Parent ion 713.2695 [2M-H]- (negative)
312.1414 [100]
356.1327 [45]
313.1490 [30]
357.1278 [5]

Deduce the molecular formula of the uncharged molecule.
C20H20FNO4
Which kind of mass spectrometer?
Bruker timsTOF Pro 2
Which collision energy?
60 eV
CCS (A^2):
275.1
